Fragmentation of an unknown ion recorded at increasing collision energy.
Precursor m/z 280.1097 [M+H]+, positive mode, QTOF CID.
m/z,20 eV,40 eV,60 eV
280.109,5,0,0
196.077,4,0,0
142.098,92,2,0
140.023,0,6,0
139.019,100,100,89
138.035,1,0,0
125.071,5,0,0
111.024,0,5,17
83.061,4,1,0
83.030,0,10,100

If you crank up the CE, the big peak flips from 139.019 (C7H4FO2+) to 83.030 (C5H4F+).
Question: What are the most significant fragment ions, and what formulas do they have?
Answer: 142.098 C6H12N3O+, 139.019 C7H4FO2+, 111.024 C6H4FO+, 83.030 C5H4F+
Question: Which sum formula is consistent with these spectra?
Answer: C13H14FN3O3
Question: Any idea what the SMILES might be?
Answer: CCC(NC(=O)c1c(O)cccc1F)c1noc(C)n1
